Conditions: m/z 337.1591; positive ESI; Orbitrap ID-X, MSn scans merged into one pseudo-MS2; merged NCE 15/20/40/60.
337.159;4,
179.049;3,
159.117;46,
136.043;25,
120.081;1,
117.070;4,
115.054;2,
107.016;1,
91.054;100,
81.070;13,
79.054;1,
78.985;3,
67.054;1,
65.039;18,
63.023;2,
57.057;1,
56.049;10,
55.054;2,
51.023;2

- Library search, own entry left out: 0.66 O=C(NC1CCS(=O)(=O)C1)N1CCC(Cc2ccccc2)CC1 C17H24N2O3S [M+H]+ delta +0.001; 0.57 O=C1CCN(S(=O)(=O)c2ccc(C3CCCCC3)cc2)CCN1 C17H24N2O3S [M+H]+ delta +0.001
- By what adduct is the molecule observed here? [M+H]+
- Exact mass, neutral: 336.1508
- Formula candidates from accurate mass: C14H22F6O2 (-1.7 ppm), C13H23F2N4O2P (-2.5 ppm), C17H24N2O3S (+3.2 ppm); 23 CHNOPSFCl formulas within 5 ppm
- Formula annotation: C17H24N2O3S
- Fragment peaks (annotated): 159.117 C12H15+; 136.043 C4H10NO2S+; 91.054 C7H7+
- Are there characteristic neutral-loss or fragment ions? 91.054 = benzyl/tropylium
- Connectivity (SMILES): O=C(NC(c1ccccc1)C1CCCC1)N1CCS(=O)(=O)CC1
